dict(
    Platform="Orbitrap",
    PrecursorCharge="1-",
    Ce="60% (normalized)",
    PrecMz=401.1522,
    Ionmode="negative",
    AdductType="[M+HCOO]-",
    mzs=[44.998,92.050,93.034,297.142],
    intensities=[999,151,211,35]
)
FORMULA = C20H21FN2O3
PRECURSOR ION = C21H22FN2O5-
RDBE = 11
SMILES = O=C(COc1ccccc1)NCC1CC(=O)N(Cc2ccc(F)cc2)C1
